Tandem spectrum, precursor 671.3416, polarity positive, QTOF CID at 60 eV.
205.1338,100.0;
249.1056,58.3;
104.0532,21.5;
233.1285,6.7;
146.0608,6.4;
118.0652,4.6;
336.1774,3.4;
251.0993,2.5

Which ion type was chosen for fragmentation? [2M+H]+
What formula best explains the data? C17H25N3O2S
Can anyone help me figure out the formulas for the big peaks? 249.1056 C13H17N2OS+; 233.1285 C13H17N2O2+; 205.1338 C12H17N2O+; 146.0608 C9H8NO+; 118.0652 C8H8N+; 104.0532 C4H10NS+
Tentative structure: CCCNC(=O)CNc1ccc(CC(=O)N2CCSCC2)cc1
What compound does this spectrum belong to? 2-({4-[2-oxo-2-(thiomorpholin-4-yl)ethyl]phenyl}amino)-N-propylacetamide
